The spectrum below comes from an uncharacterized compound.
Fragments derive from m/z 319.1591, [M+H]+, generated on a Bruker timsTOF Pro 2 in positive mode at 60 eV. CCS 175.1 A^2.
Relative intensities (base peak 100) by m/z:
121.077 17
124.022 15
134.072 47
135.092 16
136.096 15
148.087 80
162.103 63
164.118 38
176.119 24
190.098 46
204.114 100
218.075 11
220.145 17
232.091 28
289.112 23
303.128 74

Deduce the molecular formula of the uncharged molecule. C16H22N4OS
IHD? 8
SMILES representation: Cc1csc(C2CN(c3cc(C(C)(C)C)ncn3)CCO2)n1
